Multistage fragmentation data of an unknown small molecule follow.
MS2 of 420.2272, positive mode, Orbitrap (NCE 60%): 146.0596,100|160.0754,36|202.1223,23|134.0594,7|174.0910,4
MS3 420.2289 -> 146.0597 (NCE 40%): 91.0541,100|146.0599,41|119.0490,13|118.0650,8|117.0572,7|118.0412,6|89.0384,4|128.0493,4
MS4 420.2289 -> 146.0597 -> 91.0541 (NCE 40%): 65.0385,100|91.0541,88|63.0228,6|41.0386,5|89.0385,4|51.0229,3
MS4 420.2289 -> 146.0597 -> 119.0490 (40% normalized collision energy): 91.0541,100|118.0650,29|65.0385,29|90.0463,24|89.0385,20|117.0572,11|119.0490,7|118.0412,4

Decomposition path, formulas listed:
C25H30N3O3+ -(C16H22N2O2)-> C9H8NO+ -(C2HNO)-> C7H7+
C25H30N3O3+ -(C16H22N2O2)-> C9H8NO+ -(CHN)-> C8H7O+
{"adduct": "[M+H]+", "formula": "C25H29N3O3", "smiles": "c12ccccc1C(=O)N(C(CC(C)C)C(=O)NCCc1c[nH]c3ccc(OC)cc13)C2", "name": "EiM08-27871"}
